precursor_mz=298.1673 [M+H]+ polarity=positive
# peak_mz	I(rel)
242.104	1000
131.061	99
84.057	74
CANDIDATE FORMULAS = C16H19N5O (+3.6 ppm), C10H21F2N5O3 (-4.1 ppm), C8H23N7O3S (+5.8 ppm), C11H25FN3O3P (-5.8 ppm), C11H19F4N5 (+8.0 ppm); 19 CHNOPSFCl formulas within 10 ppm
FORMULA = C16H19N5O
FRAGMENTS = 242.104 C12H12N5O+, 131.061 C8H7N2+, 84.057 C3H6N3+
NEUTRAL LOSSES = C4H8 (butene) to 242.104
SMILES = CC(C)(C)n1cc(NC(=O)CNc2ccc(C#N)cc2)cn1
INSTRUMENT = Bruker timsTOF Pro 2
COLLISION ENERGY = 20 eV
CCS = 184.1
